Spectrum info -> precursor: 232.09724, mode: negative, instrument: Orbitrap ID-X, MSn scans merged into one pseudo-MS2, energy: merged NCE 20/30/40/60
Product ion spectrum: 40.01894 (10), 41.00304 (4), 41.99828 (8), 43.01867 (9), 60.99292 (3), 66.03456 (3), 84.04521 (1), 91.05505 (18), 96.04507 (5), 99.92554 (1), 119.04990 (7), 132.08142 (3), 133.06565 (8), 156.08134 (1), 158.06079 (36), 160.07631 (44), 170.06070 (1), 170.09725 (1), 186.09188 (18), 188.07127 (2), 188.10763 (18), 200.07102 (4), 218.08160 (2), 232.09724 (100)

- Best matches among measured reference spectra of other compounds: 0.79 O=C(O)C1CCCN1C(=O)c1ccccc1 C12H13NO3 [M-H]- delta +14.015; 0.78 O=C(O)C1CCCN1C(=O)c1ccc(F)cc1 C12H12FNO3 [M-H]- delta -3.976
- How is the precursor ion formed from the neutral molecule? [M-H]-
- Anyone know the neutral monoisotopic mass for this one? 233.1052
- Which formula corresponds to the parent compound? C13H15NO3
- Which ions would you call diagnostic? 41.99828 = cyanate
- Functional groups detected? carboxylic acid, amide, benzene ring, pyrrolidine
- Give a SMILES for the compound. Cc1cccc(C(=O)N2CCCC2C(=O)O)c1
